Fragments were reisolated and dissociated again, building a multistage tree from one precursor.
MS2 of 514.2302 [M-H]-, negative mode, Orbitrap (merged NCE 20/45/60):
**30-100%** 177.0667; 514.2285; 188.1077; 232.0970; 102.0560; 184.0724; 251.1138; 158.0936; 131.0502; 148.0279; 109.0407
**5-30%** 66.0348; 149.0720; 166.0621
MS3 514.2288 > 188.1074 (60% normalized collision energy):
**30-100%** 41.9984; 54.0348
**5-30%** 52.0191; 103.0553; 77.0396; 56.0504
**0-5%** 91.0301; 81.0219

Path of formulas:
C25H32N5O7- -(C13H18N4O6)-> C12H14NO-
- Formula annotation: C25H33N5O7
- Predicted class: Organic acids and derivatives > Peptidomimetics > Hybrid peptides
- SMILES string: CCC(NC(=O)CC(NC(=O)C(CO)NC(=O)C(CC)NC(=O)c1ccc[nH]1)c1ccccc1)C(=O)O
- Name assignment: Asterinin D
